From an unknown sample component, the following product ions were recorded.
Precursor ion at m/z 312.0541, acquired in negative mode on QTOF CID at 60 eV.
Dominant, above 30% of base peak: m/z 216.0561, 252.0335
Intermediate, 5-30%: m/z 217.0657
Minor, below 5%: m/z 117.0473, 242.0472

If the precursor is [M-H]-, then M = 312.0541 + 1.0073 = 313.0614 Da.
Elemental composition C16H12ClN3O2 (-1.4 ppm, RDBE 12), picked from 62 formulas within 10 ppm.
Fragment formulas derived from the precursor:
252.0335 C14H7ClN3-, loss of C2H4O2
216.0561 C14H6N3-, loss of C2H5ClO2
Which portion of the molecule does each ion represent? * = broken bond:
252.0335 *Nc1cc(Cl)ccc1-c1nc2ccccc2nc1*
Spectrum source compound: CC(=O)Nc1cc(Cl)ccc1-c1nc2ccccc2nc1O, C16H12ClN3O2.
